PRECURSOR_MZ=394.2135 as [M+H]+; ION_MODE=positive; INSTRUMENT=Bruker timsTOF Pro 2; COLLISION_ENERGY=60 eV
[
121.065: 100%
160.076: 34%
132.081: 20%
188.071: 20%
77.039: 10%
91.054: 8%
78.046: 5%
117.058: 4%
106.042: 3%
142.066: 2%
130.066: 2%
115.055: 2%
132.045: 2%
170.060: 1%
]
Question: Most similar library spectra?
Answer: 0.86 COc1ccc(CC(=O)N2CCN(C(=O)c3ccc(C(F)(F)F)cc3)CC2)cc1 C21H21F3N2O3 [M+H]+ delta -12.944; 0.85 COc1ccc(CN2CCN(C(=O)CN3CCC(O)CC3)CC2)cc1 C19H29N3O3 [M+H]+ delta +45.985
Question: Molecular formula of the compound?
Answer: C23H27N3O3
Question: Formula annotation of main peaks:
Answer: 188.071 C11H10NO2+; 160.076 C10H10NO+; 132.081 C9H10N+; 121.065 C8H9O+; 77.039 C6H5+
Question: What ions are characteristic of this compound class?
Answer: 121.065 = methoxybenzyl, 91.054 = benzyl/tropylium, 77.039 = phenyl
Question: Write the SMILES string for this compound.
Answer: COc1ccc(CN2CCN(C(=O)c3ccccc3N3CCCC3=O)CC2)cc1
